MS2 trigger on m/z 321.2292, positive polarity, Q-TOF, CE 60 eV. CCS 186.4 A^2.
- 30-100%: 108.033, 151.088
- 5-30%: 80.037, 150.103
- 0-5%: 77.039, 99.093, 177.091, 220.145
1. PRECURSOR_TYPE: [M+H]+
2. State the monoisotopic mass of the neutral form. 320.2212
3. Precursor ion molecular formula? C17H29N4O2+
4. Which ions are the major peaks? 151.088 C8H11N2O+; 150.103 C8H12N3+; 108.033 C5H4N2O+
5. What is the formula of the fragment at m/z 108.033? C5H4N2O+
6. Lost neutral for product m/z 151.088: C9H18N2O
7. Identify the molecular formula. C17H28N4O2
8. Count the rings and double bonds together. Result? 6
9. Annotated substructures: amide; tertiary amine; piperazine; pyrazole
10. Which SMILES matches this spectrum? CC(C)Cc1cc(C(=O)N2CCN(CC3CCOC3)CC2)[nH]n1
